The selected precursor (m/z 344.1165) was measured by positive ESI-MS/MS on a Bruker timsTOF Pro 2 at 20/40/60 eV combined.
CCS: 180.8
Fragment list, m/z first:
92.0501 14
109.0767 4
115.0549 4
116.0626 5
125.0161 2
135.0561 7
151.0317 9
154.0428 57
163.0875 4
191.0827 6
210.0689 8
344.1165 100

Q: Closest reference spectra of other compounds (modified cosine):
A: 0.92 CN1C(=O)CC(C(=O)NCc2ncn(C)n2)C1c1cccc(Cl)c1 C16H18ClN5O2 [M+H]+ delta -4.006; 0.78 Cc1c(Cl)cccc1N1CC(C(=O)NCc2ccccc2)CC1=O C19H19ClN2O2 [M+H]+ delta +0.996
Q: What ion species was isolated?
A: [M+H]+
Q: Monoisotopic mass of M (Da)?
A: 343.1088
Q: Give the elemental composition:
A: C18H18ClN3O2
Q: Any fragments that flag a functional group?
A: 125.0161 = chlorobenzyl
Q: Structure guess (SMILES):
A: CN1C(=O)CC(C(=O)NCc2cccnc2)C1c1cccc(Cl)c1
Q: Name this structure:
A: 2-(3-chlorophenyl)-1-methyl-5-oxo-N-[(pyridin-3-yl)methyl]pyrrolidine-3-carboxamide
